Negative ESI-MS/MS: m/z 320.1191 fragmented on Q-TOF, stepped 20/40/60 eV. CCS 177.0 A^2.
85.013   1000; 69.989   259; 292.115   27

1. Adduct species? [M-H]-
2. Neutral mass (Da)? 321.1259
3. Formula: C14H19N5O2S
4. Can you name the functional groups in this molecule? amide, pyrazole
5. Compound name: N-[(2R,3S)-2-(1,5-dimethyl-1H-pyrazol-4-yl)oxolan-3-yl]-4-ethyl-1,2,3-thiadiazole-5-carboxamide
6. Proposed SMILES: CCc1nnsc1C(=O)NC1CCOC1c1cnn(C)c1C
